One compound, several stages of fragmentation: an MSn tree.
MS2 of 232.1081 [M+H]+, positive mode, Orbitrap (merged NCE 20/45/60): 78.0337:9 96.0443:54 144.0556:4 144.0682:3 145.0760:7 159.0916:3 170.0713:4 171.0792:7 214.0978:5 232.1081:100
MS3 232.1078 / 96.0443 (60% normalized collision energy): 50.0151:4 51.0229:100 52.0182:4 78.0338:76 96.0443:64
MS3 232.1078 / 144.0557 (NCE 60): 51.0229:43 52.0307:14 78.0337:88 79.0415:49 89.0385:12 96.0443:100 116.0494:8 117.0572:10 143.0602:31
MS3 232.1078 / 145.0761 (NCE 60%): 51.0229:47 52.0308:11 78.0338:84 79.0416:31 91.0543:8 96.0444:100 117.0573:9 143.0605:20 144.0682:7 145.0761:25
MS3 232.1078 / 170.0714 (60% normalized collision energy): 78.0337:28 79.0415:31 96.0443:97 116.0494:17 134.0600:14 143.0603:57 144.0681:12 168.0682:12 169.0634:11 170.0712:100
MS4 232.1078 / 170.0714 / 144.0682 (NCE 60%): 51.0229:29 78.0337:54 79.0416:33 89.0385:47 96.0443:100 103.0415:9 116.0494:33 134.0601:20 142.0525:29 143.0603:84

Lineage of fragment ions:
C12H14N3O2+, minus C4H8O2 gives C8H6N3+
C12H14N3O2+, minus C2H6O2 gives C10H8N3+, minus CN gives C9H8N2+
formula: C12H13N3O2
smiles: CC(C)c1cc(C(=O)O)nn1-c1ccccn1
name: 5-(propan-2-yl)-1-(pyridin-2-yl)-1H-pyrazole-3-carboxylic acid
